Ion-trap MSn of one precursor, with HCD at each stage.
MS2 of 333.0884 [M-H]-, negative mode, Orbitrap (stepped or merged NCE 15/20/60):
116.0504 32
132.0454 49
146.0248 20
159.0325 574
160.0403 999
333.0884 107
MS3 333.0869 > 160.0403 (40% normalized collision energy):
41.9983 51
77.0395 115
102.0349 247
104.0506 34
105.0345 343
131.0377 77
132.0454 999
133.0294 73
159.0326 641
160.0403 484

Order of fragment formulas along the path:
C19H13N2O4- -(C10H7NO2)-> C9H6NO2-
Which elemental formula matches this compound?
C19H14N2O4
What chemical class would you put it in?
Indoles and derivatives / Indolyl carboxylic acids and derivatives
Structure, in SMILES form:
O=C(O)C(Cc1c[nH]c2ccccc12)N1C(=O)c2ccccc2C1=O
Can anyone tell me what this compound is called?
phathalic-anhydride L-tryptophan
